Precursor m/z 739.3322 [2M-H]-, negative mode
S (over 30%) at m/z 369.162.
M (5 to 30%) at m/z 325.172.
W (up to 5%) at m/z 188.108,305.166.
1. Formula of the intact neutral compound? C21H23FN2O3
2. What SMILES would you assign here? O=C(O)c1ccc(CNC(=O)C2CCCN(Cc3cccc(F)c3)C2)cc1
3. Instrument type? Bruker timsTOF Pro 2
4. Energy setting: stepped 20/40/60 eV
5. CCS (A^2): 269.1
